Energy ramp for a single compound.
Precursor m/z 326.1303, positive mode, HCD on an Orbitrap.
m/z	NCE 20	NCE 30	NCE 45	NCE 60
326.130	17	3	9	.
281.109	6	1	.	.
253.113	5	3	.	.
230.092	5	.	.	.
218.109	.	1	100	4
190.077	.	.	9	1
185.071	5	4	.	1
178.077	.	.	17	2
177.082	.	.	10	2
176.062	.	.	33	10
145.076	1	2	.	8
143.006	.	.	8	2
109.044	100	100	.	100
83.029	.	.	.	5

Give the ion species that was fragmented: [M+H]+. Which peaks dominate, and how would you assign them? 109.044 C7H6F+. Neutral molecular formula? C18H16FN3O2. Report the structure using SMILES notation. Cc1cc2cc(NC(=O)C(=O)NCc3ccc(F)cc3)ccc2[nH]1.
